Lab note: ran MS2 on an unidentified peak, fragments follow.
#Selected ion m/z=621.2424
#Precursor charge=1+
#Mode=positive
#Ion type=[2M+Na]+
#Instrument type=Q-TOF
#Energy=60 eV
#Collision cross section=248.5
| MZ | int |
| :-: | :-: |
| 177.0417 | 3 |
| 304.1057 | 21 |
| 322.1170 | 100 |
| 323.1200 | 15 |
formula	C16H17N3O3
smiles	NC(=O)C1(NC(=O)c2cccc3cccnc23)CCOCC1
